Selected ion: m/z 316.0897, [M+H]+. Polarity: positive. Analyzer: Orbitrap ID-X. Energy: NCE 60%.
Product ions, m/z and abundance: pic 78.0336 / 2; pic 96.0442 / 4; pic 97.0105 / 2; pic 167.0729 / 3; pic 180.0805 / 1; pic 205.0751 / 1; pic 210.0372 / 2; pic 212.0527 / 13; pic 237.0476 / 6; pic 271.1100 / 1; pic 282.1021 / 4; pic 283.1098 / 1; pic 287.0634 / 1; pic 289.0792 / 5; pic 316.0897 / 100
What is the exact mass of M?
315.0830
Which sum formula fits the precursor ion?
C19H14N3S+
Peak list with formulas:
237.0476 C14H9N2S+
Write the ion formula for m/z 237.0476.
C14H9N2S+
Which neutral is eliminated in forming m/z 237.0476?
C5H5N
What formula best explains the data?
C19H13N3S
Double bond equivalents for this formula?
15
Functional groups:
pyridine; thiophene
Report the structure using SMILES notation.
c1ccc(-c2cc(-c3cccs3)cc(-c3ccccn3)n2)nc1
